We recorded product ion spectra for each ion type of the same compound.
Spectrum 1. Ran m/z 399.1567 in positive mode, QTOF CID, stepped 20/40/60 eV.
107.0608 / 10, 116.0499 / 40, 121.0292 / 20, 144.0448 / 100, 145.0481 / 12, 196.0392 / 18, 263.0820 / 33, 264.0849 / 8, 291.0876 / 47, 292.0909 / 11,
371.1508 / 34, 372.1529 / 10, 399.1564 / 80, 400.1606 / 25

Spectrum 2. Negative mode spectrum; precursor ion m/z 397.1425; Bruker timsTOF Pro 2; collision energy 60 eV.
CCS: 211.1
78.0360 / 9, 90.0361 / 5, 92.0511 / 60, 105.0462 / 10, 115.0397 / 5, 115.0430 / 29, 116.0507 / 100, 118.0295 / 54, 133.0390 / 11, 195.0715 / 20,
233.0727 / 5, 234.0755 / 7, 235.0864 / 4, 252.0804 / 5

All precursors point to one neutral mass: 398.1494 from 399.1567 as [M+H]+, 398.1498 from 397.1425 as [M-H]-.
FORMULA	C22H18N6O2
FRAGMENTS	from the [M+H]+ precursor, 291.0876 C16H11N4O2+, 116.0499 C8H6N+, 107.0608 C6H7N2+
SMILES	O=C(NCc1ccncc1)c1ccc(NC(=O)c2cccc(-n3ccnn3)c2)cc1
